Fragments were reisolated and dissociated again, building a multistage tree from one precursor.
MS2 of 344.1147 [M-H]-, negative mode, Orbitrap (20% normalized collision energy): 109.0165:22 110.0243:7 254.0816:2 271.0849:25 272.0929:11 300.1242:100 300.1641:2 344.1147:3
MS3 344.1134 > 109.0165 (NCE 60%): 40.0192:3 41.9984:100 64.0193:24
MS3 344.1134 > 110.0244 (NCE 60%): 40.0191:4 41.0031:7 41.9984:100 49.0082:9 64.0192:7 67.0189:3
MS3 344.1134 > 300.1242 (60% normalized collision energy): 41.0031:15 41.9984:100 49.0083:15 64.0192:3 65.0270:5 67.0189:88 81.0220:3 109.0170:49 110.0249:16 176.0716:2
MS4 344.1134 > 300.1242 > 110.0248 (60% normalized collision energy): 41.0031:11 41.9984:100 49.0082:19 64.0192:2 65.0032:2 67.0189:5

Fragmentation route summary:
C18H18NO6- -(C13H15O4)-> C5H3NO2-
C18H18NO6- -(C13H14O4)-> C5H4NO2-
C18H18NO6- -(CO2)-> C17H18NO4- -(C12H14O2)-> C5H4NO2-
From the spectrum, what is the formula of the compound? C18H19NO6
Suggested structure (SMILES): CCOc1cc2c(cc1CNC(=O)c1ccc(C(=O)O)o1)OC(C)C2
